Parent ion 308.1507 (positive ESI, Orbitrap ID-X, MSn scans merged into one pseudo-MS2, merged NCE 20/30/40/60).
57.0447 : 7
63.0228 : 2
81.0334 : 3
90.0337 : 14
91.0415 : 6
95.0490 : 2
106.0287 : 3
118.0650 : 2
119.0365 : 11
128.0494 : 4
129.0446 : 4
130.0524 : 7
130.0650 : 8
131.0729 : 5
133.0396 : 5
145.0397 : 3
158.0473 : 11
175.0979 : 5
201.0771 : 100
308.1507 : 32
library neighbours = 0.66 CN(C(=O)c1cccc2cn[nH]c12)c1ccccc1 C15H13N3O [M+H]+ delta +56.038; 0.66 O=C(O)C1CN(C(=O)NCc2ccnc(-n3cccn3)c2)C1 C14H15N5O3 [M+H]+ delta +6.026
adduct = [M+H]+
formula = C17H17N5O
smiles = Cc1cn(-c2ccc(NC(=O)Nc3ccccc3C)cc2)nn1
name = DDX3-IN-1
